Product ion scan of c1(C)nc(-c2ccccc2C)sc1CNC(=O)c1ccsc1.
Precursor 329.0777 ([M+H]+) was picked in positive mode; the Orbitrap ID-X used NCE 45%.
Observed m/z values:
85.0105=6%
110.9897=24%
118.0648=4%
128.0619=2%
135.0261=46%
149.0420=2%
159.0262=8%
161.0418=14%
168.0806=10%
169.0884=3%
175.0576=2%
185.0415=2%
188.0525=4%
190.0683=20%
202.0682=100%
329.0772=31%
